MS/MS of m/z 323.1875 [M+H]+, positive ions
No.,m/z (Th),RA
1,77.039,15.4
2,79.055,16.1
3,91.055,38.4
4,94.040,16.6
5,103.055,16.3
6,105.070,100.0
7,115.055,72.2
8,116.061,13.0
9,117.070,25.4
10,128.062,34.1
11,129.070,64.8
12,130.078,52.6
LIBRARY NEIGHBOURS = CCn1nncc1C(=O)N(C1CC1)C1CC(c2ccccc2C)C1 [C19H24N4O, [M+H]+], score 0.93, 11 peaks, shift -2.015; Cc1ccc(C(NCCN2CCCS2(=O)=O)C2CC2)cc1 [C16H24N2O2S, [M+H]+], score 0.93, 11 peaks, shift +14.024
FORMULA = C19H22N4O
SMILES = Cc1ccccc1C1CC(N(C(=O)c2nccnc2N)C2CC2)C1
NAME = 3-amino-N-cyclopropyl-N-[3-(2-methylphenyl)cyclobutyl]pyrazine-2-carboxamide
INSTRUMENT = Bruker timsTOF Pro 2
COLLISION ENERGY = 60 eV
CCS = 189.0
